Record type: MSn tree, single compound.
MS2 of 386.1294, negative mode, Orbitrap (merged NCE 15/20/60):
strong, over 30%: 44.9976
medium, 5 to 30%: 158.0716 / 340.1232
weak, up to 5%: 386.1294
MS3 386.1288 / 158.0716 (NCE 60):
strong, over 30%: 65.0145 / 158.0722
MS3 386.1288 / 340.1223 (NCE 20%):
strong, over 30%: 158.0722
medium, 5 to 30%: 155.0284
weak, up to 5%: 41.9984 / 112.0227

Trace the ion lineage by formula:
C18H20N5O3S-, minus CH2O2 gives C17H18N5OS-
{"adduct": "[M+HCOO]-", "formula": "C17H19N5OS", "smiles": "c1ncccc1-c1cc(C)n(CCNC(=O)NCc2cccs2)n1"}
